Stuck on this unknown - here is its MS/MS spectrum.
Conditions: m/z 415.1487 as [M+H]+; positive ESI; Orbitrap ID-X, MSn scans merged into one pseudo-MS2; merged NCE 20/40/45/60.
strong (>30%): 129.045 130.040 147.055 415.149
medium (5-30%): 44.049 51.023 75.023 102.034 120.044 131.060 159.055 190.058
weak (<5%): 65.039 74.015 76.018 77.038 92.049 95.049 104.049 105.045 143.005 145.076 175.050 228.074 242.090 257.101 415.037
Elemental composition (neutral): C20H17F3N6O. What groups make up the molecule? amide, benzene ring, pyrrolidine, pyrimidine, trifluoromethyl. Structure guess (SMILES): O=C(c1cnc2ccccc2n1)N1CC2CN(c3nccc(C(F)(F)F)n3)CC2C1.
